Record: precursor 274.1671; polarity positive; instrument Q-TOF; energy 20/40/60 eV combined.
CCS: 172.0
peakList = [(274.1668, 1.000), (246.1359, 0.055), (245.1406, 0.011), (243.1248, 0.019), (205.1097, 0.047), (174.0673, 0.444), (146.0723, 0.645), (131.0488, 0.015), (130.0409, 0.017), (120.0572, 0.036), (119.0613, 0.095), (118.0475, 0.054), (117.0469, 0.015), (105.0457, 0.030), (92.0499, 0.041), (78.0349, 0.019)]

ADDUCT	[M+H]+
FORMULA	C14H19N5O
NAME	N,1,6-trimethyl-N-(pyrrolidin-3-yl)-1H-pyrazolo[3,4-b]pyridine-4-carboxamide
SMILES	Cn1ncc2c(C(=O)N(C)C3CCNC3)cc(C)nc21
